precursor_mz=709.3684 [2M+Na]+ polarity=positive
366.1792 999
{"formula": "C19H25N3O3", "precursor_ion": "C38H50N6NaO6+", "rdbe": "9", "instrument": "Bruker timsTOF Pro 2", "collision_energy": "20 eV", "ccs": "273.0"}
